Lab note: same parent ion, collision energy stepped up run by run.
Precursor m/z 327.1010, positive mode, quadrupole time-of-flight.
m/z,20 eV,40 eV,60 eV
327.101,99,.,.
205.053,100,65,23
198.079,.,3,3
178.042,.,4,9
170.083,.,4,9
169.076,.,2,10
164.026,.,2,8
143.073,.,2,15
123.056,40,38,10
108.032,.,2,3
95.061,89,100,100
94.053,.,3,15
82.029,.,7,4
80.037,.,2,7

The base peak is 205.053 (C11H10ClN2+) when the collision energy is low and 95.061 (C5H7N2+) when it is high.
ADDUCT	[M+H]+
FORMULA	C17H15ClN4O
NAME	5-{8-chloro-1H,2H,3H,4H-pyrazino[1,2-a]indole-2-carbonyl}-3-methylpyridazine
SMILES	Cc1cc(C(=O)N2CCn3c(cc4cc(Cl)ccc43)C2)cnn1
